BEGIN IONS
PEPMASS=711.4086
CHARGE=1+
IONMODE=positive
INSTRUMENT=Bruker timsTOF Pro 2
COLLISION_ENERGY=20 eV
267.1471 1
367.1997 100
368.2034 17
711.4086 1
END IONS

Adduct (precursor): [2M+Na]+. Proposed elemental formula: C20H28N2O3. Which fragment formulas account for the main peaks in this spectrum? 367.1997 C20H28N2NaO3+. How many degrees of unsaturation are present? 8. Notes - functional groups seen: amide; carbamate; benzene ring. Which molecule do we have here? tert-butyl N-(1-{[(2,3-dihydro-1H-inden-1-yl)carbamoyl]methyl}cyclobutyl)carbamate. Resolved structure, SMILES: CC(C)(C)OC(=O)NC1(CC(=O)NC2CCc3ccccc32)CCC1.
